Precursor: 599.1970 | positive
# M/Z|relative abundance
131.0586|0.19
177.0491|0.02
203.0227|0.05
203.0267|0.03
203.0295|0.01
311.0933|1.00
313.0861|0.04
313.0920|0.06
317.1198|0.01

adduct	[2M+Na]+
formula	C14H16N4OS
smiles	O=C(NCc1ccccn1)Nc1ccc(SCC)nc1
instrument	Bruker timsTOF Pro 2
collision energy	stepped 20/40/60 eV
ccs	237.5
